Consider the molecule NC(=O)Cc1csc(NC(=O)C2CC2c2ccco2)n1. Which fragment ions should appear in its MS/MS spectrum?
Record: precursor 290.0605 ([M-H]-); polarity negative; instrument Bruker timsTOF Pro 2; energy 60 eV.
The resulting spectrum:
```text
(175.0515,100)
(107.0505,85) "C7H7O-"
(111.0021,34) "C4H3N2S-"
(133.0298,22) "C8H5O2-"
(79.0551,20) "C6H7-"
(97.9940,11) "C3H2N2S-"
(77.0402,10) "C6H5-"
(133.0400,7)
```
